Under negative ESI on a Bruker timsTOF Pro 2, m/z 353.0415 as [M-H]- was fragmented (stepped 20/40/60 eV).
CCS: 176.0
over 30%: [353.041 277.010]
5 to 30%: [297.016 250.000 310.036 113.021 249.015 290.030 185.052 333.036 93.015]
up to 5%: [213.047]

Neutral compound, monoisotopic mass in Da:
354.0486
Determine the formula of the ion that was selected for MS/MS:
C15H11F2N2O4S-
Assigned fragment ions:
310.036 C14H10F2NO3S-; 297.016 C12H7F2N2O3S-; 113.021 C6H3F2-
Which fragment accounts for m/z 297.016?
C12H7F2N2O3S-
Losses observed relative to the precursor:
CHNO (isocyanic acid) to 310.036
Elemental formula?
C15H12F2N2O4S
RDB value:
10
Functional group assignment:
lactam, aniline nitrogen, sulfonamide, benzene ring, aryl fluoride
Identify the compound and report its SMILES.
CC1Oc2ccc(NS(=O)(=O)c3ccc(F)cc3F)cc2NC1=O
